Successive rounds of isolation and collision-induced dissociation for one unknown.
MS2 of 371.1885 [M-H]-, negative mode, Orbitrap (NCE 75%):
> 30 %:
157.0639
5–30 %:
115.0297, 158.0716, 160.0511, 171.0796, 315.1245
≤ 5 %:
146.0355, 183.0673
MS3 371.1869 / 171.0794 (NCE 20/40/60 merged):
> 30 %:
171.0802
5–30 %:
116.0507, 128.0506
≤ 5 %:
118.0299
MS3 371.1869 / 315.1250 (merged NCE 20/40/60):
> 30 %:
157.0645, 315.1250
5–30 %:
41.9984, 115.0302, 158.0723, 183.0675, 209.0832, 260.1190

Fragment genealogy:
C23H23N4O-, minus C4H8 gives C19H15N4O-
Assigned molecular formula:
C23H24N4O
What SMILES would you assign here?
Cc1nc(-c2ccc(C(=O)N3C4CCC3CC(c3ccccc3)C4)cc2)n[nH]1
Compound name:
(1R,3R,5S)-8-[4-(5-methyl-4H-1,2,4-triazol-3-yl)benzoyl]-3-phenyl-8-azabicyclo[3.2.1]octane
